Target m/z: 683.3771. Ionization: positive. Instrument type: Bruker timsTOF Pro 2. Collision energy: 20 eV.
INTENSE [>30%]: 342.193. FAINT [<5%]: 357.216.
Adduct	[2M+H]+
Neutral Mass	341.1852
Formula	C18H23N5O2
Fragments	342.193 C18H24N5O2+
